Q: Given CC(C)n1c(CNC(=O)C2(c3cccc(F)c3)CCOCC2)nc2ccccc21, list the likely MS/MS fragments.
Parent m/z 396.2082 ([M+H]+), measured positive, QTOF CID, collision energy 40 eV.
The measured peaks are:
83.0493; 33 "C5H7O+"
104.0493; 20 "C7H6N+"
109.0452; 399 "C7H6F+"
121.0449; 30 "C8H6F+"
123.0245; 22
123.0609; 216 "C8H8F+"
131.0609; 872 "C8H7N2+"
133.0450; 22 "C9H6F+"
135.0609; 329 "C9H8F+"
146.0537; 78 "C10H7F+"
148.0872; 210 "C8H10N3+"
149.0769; 806 "C10H10F+"
151.0558; 47 "C9H8FO+"
151.0920; 85 "C10H12F+"
161.0765; 559 "C11H10F+"
173.1080; 985
179.0870; 1000 "C11H12FO+"
190.1344; 88 "C11H16N3+"
354.1623; 495 "C20H21FN3O2+"
396.2095; 442 "C23H27FN3O2+"
CCS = 195.3
